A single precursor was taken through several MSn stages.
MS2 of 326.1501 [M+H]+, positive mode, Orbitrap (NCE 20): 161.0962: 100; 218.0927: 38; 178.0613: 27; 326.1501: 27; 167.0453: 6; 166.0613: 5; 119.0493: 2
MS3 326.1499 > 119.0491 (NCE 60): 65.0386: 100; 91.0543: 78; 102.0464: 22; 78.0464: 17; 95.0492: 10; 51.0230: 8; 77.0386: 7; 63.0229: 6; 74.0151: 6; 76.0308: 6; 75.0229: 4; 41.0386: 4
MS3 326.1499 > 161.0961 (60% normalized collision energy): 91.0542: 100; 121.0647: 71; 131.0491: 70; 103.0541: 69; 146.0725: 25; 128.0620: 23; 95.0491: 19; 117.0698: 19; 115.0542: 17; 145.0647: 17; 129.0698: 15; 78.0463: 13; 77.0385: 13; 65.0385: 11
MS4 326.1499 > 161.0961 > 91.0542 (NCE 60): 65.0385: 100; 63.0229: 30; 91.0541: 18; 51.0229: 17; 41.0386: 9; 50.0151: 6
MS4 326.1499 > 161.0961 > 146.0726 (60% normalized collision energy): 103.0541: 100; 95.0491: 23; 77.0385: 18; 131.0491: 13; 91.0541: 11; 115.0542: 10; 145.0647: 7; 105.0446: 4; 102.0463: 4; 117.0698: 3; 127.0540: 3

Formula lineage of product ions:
C18H20N3O3+ -(C10H13N3O2)-> C8H7O+
C18H20N3O3+ -(C7H7N3O2)-> C11H13O+ -(C4H6O)-> C7H7+
C18H20N3O3+ -(C7H7N3O2)-> C11H13O+ -(CH3)-> C10H10O+
{"formula": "C18H19N3O3", "smiles": "COc1ccc(C2CCN(C(=O)c3ccc(C(N)=O)cn3)C2)cc1"}
